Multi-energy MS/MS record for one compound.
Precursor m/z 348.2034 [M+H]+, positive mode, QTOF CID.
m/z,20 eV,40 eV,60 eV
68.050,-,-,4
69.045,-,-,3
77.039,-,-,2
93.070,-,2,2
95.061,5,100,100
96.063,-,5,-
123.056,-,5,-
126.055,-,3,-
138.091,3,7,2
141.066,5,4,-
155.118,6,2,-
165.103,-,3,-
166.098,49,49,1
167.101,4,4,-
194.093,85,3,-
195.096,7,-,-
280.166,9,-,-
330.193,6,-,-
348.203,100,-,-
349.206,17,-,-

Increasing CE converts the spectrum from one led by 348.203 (C17H26N5O3+) to one led by 95.061 (C5H7N2+).
Formula	C17H25N5O3
Smiles	CC(C(=O)N(C)CC(=O)NC1CCC(=O)NC1C1CC1)n1cccn1
